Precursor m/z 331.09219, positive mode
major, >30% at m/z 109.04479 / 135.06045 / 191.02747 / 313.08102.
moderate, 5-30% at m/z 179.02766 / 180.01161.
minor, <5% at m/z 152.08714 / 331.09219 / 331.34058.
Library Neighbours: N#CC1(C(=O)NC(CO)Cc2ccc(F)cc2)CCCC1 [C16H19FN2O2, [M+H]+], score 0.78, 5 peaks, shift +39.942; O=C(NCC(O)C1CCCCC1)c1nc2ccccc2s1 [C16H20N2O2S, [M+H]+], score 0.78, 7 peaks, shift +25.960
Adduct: [M+H]+
Formula: C17H15FN2O2S
Fragments: 191.02747 C9H7N2OS+, 135.06045 C9H8F+, 109.04479 C7H6F+
Smiles: O=C(NCC(CO)c1ccc(F)cc1)c1nsc2ccccc12
Instrument: Orbitrap ID-X
Collision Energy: NCE 20
